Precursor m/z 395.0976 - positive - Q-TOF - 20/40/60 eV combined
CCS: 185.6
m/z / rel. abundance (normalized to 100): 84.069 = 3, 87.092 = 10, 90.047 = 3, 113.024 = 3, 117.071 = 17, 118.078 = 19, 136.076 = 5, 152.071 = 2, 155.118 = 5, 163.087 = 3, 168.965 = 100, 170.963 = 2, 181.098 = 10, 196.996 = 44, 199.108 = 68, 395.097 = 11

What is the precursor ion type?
[M+H]+
Neutral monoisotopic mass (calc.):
394.0892
Peak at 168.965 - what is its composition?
C7H6Br+
What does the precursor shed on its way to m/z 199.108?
C9H9Br
Top-ranked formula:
C18H23BrN2O3
In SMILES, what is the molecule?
CCC(c1ccc(Br)cc1)N1CCN(C(=O)C2(C(=O)O)CC2)CC1
